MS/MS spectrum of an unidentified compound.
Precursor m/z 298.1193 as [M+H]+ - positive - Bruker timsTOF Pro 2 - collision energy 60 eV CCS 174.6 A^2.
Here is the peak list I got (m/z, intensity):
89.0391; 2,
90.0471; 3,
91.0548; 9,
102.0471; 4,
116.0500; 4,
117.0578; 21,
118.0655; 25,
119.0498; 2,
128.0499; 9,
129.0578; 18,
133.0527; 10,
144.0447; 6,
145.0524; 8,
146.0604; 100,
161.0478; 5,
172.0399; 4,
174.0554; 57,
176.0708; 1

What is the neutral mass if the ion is [M+H]+? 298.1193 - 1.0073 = 297.1120 Da.
Within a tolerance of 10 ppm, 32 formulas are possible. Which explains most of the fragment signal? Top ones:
C16H15N3O3 +2.3 ppm, 100%
C11H16ClN7O +5.2 ppm, 100%
C10H16N7O2P +5.8 ppm, 100%
Equal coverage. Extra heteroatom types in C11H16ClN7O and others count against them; C16H15N3O3 stands (+2.3 ppm, RDBE 11).
Working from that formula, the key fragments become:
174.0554 C10H8NO2+, loss of C6H8N2O
146.0604 C9H8NO+, loss of C7H8N2O2
133.0527 C8H7NO+, loss of C8H9N2O2
129.0578 C9H7N+, loss of C7H9N2O3
128.0499 C9H6N+, loss of C7H10N2O3
118.0655 C8H8N+, loss of C8H8N2O3
117.0578 C8H7N+, loss of C8H9N2O3
Structural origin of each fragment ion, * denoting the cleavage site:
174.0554 *Oc1cc2cnccc2cc1OC
129.0578 *c1cc2ccncc2cc1*
128.0499 *c1cc2ccncc2cc1*
Annotation: COc1cc2ccncc2cc1OCc1noc(C2CC2)n1, C16H15N3O3
